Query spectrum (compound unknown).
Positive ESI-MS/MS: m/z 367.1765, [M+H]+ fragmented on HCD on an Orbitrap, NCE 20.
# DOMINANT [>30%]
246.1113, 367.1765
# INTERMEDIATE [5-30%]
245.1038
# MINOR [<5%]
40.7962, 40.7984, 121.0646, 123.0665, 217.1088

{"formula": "C20H22N4O3", "smiles": "COc1ccc(COc2ccc(Cc3cnc(N)nc3N)cc2OC)cc1"}
